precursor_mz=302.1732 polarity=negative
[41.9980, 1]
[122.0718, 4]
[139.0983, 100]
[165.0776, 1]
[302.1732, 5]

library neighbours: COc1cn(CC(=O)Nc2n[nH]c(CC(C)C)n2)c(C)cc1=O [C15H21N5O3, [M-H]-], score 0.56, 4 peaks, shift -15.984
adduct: [M-H]-
candidate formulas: C14H29N3S2 (+0.6 ppm), C14H21N7O (-0.9 ppm), C16H24F3NO (-1.7 ppm), C9H21F4N7 (+3.4 ppm), C13H25N3O5 (+3.5 ppm); 7 CHNOPSFCl formulas within 5 ppm
formula: C14H21N7O
fragments: 139.0983 C6H11N4-; 122.0718 C6H8N3-
smiles: c1n[nH]c2c1CCCC2NC(=O)NC(C)c1n[nH]c(CC)n1
instrument: Orbitrap ID-X
collision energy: NCE 20
